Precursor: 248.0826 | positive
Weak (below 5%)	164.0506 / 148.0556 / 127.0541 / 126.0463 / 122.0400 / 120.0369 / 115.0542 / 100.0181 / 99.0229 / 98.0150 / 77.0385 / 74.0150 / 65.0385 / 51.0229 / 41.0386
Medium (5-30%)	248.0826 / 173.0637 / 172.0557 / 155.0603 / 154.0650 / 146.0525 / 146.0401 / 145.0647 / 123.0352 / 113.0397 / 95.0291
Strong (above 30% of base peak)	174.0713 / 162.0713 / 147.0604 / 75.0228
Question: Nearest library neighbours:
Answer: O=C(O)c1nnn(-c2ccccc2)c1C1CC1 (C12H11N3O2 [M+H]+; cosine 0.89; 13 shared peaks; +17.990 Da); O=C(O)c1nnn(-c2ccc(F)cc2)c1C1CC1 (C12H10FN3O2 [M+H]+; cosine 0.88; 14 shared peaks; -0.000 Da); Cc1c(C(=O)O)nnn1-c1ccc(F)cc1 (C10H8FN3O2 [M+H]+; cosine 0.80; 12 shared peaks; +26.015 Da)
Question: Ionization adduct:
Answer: [M+H]+
Question: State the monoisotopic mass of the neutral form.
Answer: 247.0757
Question: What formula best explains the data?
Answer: C12H10FN3O2
Question: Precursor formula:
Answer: C12H11FN3O2+
Question: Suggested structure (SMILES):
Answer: O=C(O)c1nnn(-c2cccc(F)c2)c1C1CC1
Question: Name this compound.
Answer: 5-cyclopropyl-1-(3-fluorophenyl)-1H-1,2,3-triazole-4-carboxylic acid
Question: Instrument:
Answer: Orbitrap ID-X, MSn scans merged into one pseudo-MS2
Question: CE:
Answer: merged NCE 20/30/40/60
